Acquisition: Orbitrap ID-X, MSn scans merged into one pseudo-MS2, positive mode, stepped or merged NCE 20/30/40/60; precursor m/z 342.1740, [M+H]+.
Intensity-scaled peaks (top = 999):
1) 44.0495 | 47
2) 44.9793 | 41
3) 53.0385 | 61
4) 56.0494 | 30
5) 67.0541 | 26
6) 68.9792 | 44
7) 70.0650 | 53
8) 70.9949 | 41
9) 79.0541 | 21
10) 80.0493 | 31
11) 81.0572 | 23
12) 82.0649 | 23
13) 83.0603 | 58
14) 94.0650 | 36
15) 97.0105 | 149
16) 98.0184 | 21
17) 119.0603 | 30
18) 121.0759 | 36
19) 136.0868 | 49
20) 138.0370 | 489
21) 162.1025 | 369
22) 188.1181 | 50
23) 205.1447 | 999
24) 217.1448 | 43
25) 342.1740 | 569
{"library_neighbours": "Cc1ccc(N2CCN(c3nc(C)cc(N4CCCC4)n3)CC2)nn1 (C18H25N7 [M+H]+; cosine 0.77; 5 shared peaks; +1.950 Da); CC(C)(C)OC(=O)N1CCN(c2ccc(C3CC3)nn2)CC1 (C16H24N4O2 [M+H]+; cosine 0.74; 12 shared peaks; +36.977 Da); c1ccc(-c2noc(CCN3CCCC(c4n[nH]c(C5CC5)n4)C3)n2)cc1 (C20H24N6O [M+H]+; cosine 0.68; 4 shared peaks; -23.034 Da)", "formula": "C18H23N5S", "precursor_ion": "C18H24N5S+", "smiles": "c1cc(N2CCN(Cc3nc4c(s3)CCC4)CC2)nnc1C1CC1"}
